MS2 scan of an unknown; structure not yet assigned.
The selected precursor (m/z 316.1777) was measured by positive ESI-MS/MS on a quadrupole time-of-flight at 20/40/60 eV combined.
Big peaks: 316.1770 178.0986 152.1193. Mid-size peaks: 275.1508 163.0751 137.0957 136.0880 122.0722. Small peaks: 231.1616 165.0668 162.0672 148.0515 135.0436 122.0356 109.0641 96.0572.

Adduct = [M+H]+
Formula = C16H21N5O2
Smiles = Cc1noc(C2CC2)c1NC(=O)Nc1ccc(C(C)(C)C)nn1
